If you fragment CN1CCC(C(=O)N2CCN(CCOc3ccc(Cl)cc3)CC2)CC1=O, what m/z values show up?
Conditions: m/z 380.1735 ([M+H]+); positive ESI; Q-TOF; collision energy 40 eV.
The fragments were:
**dominant** 140.0712 [C7H10NO2+]
**intermediate** 112.0761 [C6H10NO+]; 241.1108 [C12H18ClN2O+]
**minor** 122.0606 [C7H8NO+]; 84.0815 [C5H10N+]; 380.1736 [C19H27ClN3O3+]; 169.0973 [C8H13N2O2+]; 197.1287 [C10H17N2O2+]
